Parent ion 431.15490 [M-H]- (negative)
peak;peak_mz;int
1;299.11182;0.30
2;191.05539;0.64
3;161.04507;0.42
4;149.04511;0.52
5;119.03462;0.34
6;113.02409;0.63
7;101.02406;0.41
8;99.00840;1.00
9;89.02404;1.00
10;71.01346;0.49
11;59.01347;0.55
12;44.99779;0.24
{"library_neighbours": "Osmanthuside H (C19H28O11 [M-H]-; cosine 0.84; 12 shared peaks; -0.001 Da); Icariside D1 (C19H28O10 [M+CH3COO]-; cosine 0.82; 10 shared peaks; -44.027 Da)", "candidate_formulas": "C19H28O11 (-2.3 ppm), C20H33Cl2F3S (-2.4 ppm), C13H27ClF2N8O2S (-2.9 ppm); 98 CHNOPSFCl formulas within 5 ppm", "formula": "C19H28O11", "precursor_ion": "C19H27O11-", "fragments": "191.05539 C7H11O6-, 113.02409 C5H5O3-, 99.00840 C4H3O3-, 89.02404 C3H5O3-, 59.01347 C2H3O2-", "np_class": "Shikimates and Phenylpropanoids; Phenylethanoids (C6-C2)", "smiles": "OCC1OC(OCCc2ccc(O)cc2)C(OC2OCC(O)(CO)C2O)C(O)C1O", "name": "Darendoside A", "reported_from": "Scutellaria orientalis, Ajuga decumbens", "instrument": "Orbitrap ID-X", "collision_energy": "NCE 30%"}
